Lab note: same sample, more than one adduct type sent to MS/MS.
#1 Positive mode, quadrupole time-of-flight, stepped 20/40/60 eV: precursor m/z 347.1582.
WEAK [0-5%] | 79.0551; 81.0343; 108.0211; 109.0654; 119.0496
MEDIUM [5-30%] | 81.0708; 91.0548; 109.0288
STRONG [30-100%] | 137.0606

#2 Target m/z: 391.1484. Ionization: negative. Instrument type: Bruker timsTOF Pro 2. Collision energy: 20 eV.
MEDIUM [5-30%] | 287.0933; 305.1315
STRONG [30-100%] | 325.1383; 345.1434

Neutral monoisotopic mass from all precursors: 346.1509 from 347.1582 as [M+H]+; 346.1502 from 391.1484 as [M+HCOO]-.
{"formula": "C16H21F3N2O3", "fragments": "from the [M+HCOO]- precursor, 345.1434 C16H20F3N2O3-", "smiles": "CCCc1occc1C(=O)N1CC(NC(C)=O)CCC1C(F)(F)F"}
